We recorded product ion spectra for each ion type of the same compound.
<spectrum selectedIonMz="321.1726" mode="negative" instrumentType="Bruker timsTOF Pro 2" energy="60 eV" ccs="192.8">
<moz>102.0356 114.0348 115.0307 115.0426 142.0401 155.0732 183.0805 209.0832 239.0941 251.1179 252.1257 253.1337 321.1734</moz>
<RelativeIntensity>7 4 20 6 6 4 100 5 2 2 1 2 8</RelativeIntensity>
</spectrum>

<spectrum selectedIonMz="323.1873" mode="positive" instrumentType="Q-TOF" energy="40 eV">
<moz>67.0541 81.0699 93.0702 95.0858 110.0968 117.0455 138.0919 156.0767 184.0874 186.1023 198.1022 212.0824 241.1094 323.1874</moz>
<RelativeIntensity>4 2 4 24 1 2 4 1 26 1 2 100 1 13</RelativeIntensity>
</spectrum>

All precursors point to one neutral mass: 322.1799 from 321.1726 as [M-H]-, 322.1800 from 323.1873 as [M+H]+.
1. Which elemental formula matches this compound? C19H22N4O
2. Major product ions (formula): from the [M+H]+ precursor, 212.0824 C12H10N3O+; 184.0874 C11H10N3+; 138.0919 C8H12NO+; 95.0858 C7H11+; 93.0702 C7H9+
3. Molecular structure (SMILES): O=C(c1ccc(-c2nc(C3CC3)n[nH]2)cc1)N1CC2CCCC2C1
